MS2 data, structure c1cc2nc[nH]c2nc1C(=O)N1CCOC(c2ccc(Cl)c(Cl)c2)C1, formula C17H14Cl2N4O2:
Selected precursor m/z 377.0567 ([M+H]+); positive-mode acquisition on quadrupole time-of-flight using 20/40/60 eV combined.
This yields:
mz,intensity,formula
118.041,999,C6H4N3+
136.051,71,
145.052,32,C7H5N4+
146.036,238,
164.027,31,C9H7ClN+
164.047,158,
179.050,36,
189.078,322,
214.019,107,C10H10Cl2N+
218.081,50,
306.020,48,
359.046,70,C17H13Cl2N4O+
377.057,765,C17H15Cl2N4O2+
CCS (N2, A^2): 183.0
